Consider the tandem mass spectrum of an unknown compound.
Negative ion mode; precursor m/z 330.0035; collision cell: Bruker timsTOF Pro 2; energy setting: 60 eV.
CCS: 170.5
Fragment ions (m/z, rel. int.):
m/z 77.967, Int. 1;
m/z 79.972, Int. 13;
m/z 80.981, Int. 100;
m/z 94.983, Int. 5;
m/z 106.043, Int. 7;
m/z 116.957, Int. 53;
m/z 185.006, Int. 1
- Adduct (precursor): [M-H]-
- Which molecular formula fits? C13H14ClNO3S2
- Predicted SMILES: COc1ccccc1CCNS(=O)(=O)c1ccc(Cl)s1
